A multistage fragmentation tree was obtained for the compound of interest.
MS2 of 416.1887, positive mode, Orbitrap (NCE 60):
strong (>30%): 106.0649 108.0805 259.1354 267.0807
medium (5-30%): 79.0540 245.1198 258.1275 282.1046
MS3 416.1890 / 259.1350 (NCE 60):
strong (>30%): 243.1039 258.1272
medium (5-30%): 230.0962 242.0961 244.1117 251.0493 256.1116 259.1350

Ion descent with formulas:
C26H27ClN3+, minus C7H10ClN2 gives C19H17N+
Question: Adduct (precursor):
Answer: [M+H]+
Question: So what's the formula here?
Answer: C26H26ClN3
Question: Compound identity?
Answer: Rupatadine
Question: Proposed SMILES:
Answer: Cc1cncc(CN2CCC(=C3c4ccc(Cl)cc4CCc4cccnc43)CC2)c1
